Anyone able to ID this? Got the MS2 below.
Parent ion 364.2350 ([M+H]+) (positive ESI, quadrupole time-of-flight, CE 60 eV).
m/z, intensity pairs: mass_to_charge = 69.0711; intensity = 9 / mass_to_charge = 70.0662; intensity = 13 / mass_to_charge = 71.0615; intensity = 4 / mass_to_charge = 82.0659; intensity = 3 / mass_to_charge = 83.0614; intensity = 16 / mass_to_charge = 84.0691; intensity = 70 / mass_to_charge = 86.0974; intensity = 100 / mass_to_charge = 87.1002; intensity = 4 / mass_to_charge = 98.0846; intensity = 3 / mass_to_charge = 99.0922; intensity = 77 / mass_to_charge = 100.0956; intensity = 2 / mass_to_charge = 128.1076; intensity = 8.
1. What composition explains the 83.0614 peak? C4H7N2+
2. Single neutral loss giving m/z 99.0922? C13H19N3O3
3. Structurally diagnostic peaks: 86.0974 = leucine/isoleucine immonium
4. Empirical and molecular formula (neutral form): C18H29N5O3
5. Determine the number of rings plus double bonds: 7
6. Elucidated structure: CCC(C)C(NC(C)=O)C(=O)N1CCN(C)C(c2nc(C3CC3)no2)C1
